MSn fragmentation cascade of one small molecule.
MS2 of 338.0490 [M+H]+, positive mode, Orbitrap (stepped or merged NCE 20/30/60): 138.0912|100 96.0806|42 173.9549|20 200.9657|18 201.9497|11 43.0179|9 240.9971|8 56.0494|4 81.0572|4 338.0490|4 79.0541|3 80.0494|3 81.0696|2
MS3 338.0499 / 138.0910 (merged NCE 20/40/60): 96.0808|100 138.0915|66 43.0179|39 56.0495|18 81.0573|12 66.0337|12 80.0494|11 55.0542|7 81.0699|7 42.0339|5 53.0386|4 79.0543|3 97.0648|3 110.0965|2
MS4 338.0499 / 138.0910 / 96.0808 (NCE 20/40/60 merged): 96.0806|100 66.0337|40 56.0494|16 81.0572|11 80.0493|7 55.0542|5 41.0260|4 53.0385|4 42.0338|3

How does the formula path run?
C14H17BrN3O2+, minus C6H5BrN2O gives C8H12NO+, minus C2H2O gives C6H10N+
What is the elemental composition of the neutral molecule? C14H16BrN3O2. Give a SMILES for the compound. Cc1noc(C)c1C(C)(C)NC(=O)c1ccc(Br)cn1.
